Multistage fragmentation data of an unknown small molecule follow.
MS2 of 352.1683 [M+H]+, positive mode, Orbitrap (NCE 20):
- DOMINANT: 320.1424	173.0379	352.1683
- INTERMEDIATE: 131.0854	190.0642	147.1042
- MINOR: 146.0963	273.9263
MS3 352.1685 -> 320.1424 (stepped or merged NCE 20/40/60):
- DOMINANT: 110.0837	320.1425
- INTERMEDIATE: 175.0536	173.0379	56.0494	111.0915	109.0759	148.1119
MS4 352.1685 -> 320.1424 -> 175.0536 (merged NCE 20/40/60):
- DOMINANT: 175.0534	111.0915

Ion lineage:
C17H26N3O3S+ -(CH4O)-> C16H22N3O2S+ -(C10H11N)-> C6H11N2O2S+
Formula	C17H25N3O3S
Smiles	CCC(CNS(=O)(=O)c1c(C)nn(C)c1C)(OC)c1ccccc1
